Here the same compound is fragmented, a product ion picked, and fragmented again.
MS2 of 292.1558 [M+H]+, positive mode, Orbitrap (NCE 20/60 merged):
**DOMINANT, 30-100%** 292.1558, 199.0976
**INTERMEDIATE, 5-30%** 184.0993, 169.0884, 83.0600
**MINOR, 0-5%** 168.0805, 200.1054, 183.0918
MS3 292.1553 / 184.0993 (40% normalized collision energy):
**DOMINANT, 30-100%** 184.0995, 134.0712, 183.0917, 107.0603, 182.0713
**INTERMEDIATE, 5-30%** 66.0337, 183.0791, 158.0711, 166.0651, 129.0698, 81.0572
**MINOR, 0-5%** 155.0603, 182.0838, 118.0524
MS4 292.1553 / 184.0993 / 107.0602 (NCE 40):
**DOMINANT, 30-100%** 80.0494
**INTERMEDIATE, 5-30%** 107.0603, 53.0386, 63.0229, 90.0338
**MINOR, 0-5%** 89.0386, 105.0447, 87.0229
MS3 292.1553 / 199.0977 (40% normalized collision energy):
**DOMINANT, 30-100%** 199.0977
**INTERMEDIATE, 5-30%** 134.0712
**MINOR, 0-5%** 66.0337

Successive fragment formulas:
C17H18N5+, minus C5H6N3 gives C12H12N2+, minus C6H5 gives C6H7N2+
C17H18N5+, minus C6H7N gives C11H11N4+
Q: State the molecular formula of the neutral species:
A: C17H17N5
Q: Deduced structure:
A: Cc1cc(N)nc(Nc2ccc(Nc3ccccc3)cc2)n1
